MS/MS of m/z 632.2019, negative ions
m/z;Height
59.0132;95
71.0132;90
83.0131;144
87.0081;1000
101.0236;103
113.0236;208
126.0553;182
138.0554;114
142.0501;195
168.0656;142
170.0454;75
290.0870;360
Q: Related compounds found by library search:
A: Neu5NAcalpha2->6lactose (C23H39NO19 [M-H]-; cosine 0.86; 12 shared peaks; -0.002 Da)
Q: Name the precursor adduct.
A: [M-H]-
Q: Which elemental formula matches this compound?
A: C23H39NO19
Q: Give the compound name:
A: 3'-Sialyllactose
Q: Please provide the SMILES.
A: CC(=O)NC1C(O)CC(OC2C(O)C(CO)OC(OC(C(O)CO)C(O)C(O)C=O)C2O)(C(=O)O)OC1C(O)C(O)CO
Q: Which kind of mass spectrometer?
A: Orbitrap ID-X
Q: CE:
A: NCE 45
